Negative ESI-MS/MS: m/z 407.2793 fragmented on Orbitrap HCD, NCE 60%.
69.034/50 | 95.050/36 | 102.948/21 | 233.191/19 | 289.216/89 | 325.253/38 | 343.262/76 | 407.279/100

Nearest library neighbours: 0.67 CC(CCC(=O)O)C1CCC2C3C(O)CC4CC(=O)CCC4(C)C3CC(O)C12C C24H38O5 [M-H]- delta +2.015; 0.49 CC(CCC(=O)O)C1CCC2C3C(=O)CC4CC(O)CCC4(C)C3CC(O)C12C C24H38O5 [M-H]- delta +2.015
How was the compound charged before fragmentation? [M-H]-
Formulas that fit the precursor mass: C19H41ClN4O3 (-0.3 ppm), C24H40O5 (-2.4 ppm), C20H36F4N4 (-2.5 ppm), C22H39F3O3 (+3.5 ppm), C28H40S (+3.7 ppm); 15 CHNOPSFCl formulas within 5 ppm
Proposed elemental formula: C24H40O5
What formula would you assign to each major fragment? 343.262 C23H35O2-; 325.253 C23H33O-; 289.216 C19H29O2-; 233.191 C16H25O-; 95.050 C6H7O-; 69.034 C4H5O-
Into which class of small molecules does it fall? Bile acids, alcohols and derivatives
Predicted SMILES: CC(CCC(=O)O)C1CCC2C3C(O)CC4CC(O)CCC4(C)C3CC(O)C12C
Known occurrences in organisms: Homo sapiens, Caenorhabditis elegans
